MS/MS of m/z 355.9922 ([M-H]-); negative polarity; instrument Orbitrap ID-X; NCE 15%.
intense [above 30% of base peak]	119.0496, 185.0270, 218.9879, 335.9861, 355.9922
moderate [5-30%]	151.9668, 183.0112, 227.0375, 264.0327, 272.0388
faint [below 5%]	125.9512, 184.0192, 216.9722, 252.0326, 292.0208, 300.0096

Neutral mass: 357.0005. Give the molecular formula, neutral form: C12H14Cl2FNO4S. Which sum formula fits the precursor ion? C12H13Cl2FNO4S-. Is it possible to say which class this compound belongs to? Benzene and substituted derivatives / Benzenesulfonyl compounds. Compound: Florfenicol. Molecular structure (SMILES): CS(=O)(=O)c1ccc(C(O)C(CF)NC(=O)C(Cl)Cl)cc1.
